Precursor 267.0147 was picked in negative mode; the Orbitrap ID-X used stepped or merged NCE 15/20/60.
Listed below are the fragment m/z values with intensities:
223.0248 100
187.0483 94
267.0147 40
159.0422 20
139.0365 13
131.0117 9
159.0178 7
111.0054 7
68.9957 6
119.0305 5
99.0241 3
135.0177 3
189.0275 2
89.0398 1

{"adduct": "[M-H]-", "formula": "C9H8ClF3N2O2", "smiles": "O=C(O)Cn1nc(C(F)(F)F)c(Cl)c1C1CC1"}
